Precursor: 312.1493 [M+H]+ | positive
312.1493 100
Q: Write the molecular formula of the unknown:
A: C21H17N3
Q: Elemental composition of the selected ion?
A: C21H18N3+
Q: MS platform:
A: Orbitrap ID-X
Q: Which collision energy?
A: 20% (normalized)
